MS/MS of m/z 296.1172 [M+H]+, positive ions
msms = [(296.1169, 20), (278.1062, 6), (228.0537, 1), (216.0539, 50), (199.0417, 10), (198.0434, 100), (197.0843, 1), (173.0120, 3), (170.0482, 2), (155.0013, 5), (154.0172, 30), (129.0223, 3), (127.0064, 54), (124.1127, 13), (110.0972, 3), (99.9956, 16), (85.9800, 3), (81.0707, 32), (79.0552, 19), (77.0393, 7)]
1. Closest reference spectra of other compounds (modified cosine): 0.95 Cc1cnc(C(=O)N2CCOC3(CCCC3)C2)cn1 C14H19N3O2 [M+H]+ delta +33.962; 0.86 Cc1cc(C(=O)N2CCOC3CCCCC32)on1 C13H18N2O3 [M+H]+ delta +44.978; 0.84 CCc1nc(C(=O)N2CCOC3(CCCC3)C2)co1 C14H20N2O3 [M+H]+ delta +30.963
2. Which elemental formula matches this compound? C14H18ClN3O2
3. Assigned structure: Cc1ncc(Cl)c(C(=O)N2CCOC3(CCCC3)C2)n1
4. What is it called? 9-(5-chloro-2-methylpyrimidine-4-carbonyl)-6-oxa-9-azaspiro[4.5]decane
5. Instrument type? Bruker timsTOF Pro 2
6. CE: 20/40/60 eV combined
